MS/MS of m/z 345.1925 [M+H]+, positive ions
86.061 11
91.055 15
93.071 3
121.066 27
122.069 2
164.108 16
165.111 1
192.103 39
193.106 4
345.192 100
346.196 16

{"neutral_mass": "344.1848", "formula": "C18H24N4O3", "fragments": "192.103 C11H14NO2+; 164.108 C10H14NO+; 121.066 C8H9O+; 91.055 C7H7+; 86.061 C4H8NO+", "smiles": "Cc1noc(C2CCN(Cc3ccccc3OCC(=O)N(C)C)C2)n1", "instrument": "Bruker timsTOF Pro 2", "collision_energy": "stepped 20/40/60 eV", "ccs": "176.1"}
